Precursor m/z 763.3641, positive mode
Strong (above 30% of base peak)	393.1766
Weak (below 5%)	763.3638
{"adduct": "[2M+Na]+", "formula": "C17H22N8O2", "fragments": "393.1766 C17H22N8NaO2+", "rdbe": "11", "instrument": "Bruker timsTOF Pro 2", "collision_energy": "20/40/60 eV combined", "ccs": "280.8"}
